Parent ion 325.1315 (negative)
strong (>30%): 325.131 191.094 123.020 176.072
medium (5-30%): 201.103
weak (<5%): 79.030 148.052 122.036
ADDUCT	[M-H]-
NEUTRAL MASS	326.1379
FORMULA	C17H18N4O3
FRAGMENTS	201.103 C12H13N2O-, 191.094 C9H11N4O-, 176.072 C10H10NO2-, 148.052 C7H6N3O-, 79.030 C4H3N2-
SMILES	Cc1ccc(C(=O)N2CCN(C(=O)c3cnccn3)CC2)c(O)c1
INSTRUMENT	Bruker timsTOF Pro 2
COLLISION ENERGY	20 eV
CCS	182.3
